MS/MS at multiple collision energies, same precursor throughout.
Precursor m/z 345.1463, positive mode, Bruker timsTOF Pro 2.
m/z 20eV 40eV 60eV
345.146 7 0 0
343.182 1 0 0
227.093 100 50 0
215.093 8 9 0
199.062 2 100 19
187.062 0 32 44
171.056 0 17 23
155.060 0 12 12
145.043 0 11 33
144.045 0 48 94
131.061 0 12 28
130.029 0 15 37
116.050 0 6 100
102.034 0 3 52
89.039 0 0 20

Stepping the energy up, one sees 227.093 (C12H11N4O+) lose its lead to 116.050 (C8H6N+).
adduct	[M+H]+
formula	C19H16N6O
smiles	CCn1c(=O)c2ccccc2n2c(CNc3ccc(C#N)cc3)nnc12
